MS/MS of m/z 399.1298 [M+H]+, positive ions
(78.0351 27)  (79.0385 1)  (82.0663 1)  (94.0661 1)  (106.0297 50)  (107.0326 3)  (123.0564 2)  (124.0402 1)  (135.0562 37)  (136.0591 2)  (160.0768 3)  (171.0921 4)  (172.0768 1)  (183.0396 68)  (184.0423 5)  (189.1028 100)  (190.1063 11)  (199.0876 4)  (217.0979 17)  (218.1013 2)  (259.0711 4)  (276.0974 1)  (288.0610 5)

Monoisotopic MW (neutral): 398.1213. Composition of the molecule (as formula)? C20H19FN4O2S. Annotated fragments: 288.0610 C14H11FN3OS+, 259.0711 C14H12FN2S+, 217.0979 C12H13N2O2+, 183.0396 C8H8FN2S+, 171.0921 C11H11N2+. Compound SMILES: n1c(NC(=O)C2CCN(C(=O)c3ccccn3)CC2)sc2ccc(F)c(C)c12. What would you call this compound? N-(5-fluoro-4-methyl-1,3-benzothiazol-2-yl)-1-(pyridine-2-carbonyl)piperidine-4-carboxamide. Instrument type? Bruker timsTOF Pro 2. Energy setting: 40 eV. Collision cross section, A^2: 187.3.
